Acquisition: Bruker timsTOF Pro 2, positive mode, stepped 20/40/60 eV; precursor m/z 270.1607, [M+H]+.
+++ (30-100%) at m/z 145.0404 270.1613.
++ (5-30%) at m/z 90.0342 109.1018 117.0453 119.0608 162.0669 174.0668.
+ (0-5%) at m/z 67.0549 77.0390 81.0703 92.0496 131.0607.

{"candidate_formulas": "C8H21ClFN7 (+1.2 ppm), C16H19N3O (+2.3 ppm), C15H24ClNO (-4.5 ppm), C9H16FN9 (+8.0 ppm), C11H25FNO3P (-8.1 ppm); 11 CHNOPSFCl formulas within 10 ppm", "formula": "C16H19N3O", "precursor_ion": "C16H20N3O+", "fragments": "119.0608 C7H7N2+, 117.0453 C7H5N2+, 90.0342 C6H4N+", "diagnostic_ions": "77.0390 = phenyl", "groups": "amide; primary amine; benzene ring; pyridine", "smiles": "Cc1nc(-c2ccccc2)ccc1C(=O)NC(C)CN"}
